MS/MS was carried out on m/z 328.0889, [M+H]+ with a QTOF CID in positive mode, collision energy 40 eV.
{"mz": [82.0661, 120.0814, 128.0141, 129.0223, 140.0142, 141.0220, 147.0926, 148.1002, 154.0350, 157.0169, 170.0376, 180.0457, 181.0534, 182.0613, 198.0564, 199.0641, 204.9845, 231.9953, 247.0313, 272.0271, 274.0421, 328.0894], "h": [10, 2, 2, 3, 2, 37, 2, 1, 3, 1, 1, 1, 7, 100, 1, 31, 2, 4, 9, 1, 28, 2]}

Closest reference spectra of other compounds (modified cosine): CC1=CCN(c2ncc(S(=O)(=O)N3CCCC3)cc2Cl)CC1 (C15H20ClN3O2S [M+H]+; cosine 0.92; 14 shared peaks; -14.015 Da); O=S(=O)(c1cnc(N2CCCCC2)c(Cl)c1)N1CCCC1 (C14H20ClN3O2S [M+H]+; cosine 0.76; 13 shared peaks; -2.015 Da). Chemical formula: C14H18ClN3O2S. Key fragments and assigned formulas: 274.0421 C10H13ClN3O2S+; 141.0220 C6H6ClN2+; 82.0661 C5H8N+. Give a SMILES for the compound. Clc1cc(S(=O)(=O)N2CCCC2)cnc1N1CC=CCC1.
